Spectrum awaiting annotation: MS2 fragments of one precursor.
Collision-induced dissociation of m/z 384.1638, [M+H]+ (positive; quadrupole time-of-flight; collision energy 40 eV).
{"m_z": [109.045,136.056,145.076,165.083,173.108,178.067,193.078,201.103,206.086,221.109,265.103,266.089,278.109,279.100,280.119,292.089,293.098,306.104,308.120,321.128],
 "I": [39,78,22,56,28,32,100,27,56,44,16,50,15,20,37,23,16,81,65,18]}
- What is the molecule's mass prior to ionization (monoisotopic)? 383.1558
- Annotated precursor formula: C20H20F2N5O+
- Assigned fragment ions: 306.104 C18H13FN3O+, 193.078 C10H10FN2O+, 165.083 C9H10FN2+, 136.056 C8H7FN+, 109.045 C7H6F+
- Propose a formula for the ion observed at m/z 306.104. C18H13FN3O+
- Seeing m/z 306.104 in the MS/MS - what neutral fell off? C2H7FN2
- Can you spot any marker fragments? 109.045 = fluorobenzyl
- Determine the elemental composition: C20H19F2N5O
- double_bond_equivalents: 13
- Which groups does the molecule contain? amide; aniline nitrogen; benzene ring; aryl fluoride
- Top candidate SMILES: Cc1cc(F)ccc1-n1cc(C(=O)N2CCCN(C)c3ccc(F)cc32)nn1
